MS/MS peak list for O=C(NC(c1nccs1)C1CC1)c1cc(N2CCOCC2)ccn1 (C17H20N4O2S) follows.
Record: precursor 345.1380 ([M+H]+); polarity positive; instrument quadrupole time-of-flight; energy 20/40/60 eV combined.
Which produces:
345.139|29 <C17H21N4O2S+>; 260.140|2 <C14H18N3O2+>; 208.108|4 <C10H14N3O2+>; 163.087|10 <C9H11N2O+>; 140.034|5; 138.038|100 <C7H8NS+>; 136.022|34 <C7H6NS+>; 123.014|36 <C6H5NS+>; 105.058|3 <C7H7N+>; 98.006|7 <C4H4NS+>
